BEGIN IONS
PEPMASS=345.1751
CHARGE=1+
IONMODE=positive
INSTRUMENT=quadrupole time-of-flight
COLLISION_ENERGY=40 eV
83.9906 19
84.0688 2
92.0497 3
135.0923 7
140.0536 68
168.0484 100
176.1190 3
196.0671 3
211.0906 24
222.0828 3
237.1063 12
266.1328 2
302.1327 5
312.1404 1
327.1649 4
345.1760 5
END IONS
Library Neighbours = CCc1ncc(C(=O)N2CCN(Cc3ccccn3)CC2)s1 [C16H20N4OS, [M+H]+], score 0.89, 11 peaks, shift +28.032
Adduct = [M+H]+
Candidate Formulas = C19H30Cl2O (+1.3 ppm), C18H24N4OS (+2.2 ppm), C9H25ClN8O4 (-2.6 ppm), C9H23F2N8O2P (+8.3 ppm), C12H29ClN4O3S (+8.5 ppm); 50 CHNOPSFCl formulas within 10 ppm
Formula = C18H24N4OS
Fragments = 211.0906 C10H15N2OS+; 168.0484 C8H10NOS+; 140.0536 C7H10NS+
Smiles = CC(C)(C)c1ncc(C(=O)N2CCN(Cc3ccccn3)CC2)s1
